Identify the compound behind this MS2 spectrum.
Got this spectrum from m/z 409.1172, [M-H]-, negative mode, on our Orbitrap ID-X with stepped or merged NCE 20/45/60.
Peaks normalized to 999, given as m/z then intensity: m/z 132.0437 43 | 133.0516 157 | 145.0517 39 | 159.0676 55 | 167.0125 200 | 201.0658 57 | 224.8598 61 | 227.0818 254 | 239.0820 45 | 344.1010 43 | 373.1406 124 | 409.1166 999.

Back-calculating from [M-H]-, 409.1172 + 1.0073 yields a neutral mass of 410.1245 Da.
With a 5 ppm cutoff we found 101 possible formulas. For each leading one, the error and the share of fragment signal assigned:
C15H19ClF4N6O -0.1 ppm, 94%
C15H20Cl2N10 -1.1 ppm, 94%
C12H23ClN8O4S -1.6 ppm, 94%
C17H23Cl2F3N4 -1.7 ppm, 94%
C20H19ClN6O2 -3.2 ppm, 94%
On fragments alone C20H19ClN6O2 and C15H20Cl2N10 are a draw. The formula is C20H19ClN6O2 (-3.2 ppm, RDBE 14).
So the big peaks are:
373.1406 C20H17N6O2-, loss of hydrogen chloride (ClH)
344.1010 C18H12N6O2-, loss of C2H6Cl
167.0125 C6H4ClN4-, loss of C14H14N2O2
159.0676 C8H7N4-, loss of C12H11ClN2O2
145.0517 C7H5N4-, loss of C13H13ClN2O2
133.0516 C6H5N4-, loss of C14H13ClN2O2
132.0437 C6H4N4-, loss of C14H14ClN2O2
Substructures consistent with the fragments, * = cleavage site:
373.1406 *c1c[nH]c2ncnc(N3CCC(c4nc5ccc(C(=O)OC)cc5[nH]4)CC3)c12
167.0125 *N(*)c1ncnc2[nH]cc(Cl)c12
Formula C20H19ClN6O2 - structure COC(=O)c1ccc2nc(C3CCN(c4ncnc5[nH]cc(Cl)c45)CC3)[nH]c2c1.
